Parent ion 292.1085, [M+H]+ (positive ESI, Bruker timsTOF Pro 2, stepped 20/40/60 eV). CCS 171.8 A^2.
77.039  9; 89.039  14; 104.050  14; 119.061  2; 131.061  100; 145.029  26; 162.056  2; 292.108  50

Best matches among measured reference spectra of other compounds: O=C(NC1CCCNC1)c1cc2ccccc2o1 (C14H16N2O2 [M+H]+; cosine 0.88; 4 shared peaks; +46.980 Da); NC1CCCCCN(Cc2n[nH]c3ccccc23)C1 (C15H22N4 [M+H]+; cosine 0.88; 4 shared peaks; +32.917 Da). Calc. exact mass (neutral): 291.1008. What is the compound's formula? C17H13N3O2. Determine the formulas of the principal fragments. 145.029 C9H5O2+, 131.061 C8H7N2+, 89.039 C7H5+, 77.039 C6H5+. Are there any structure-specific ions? 77.039 = phenyl. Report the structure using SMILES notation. O=C(NCc1nc2ccccc2[nH]1)c1cc2ccccc2o1.
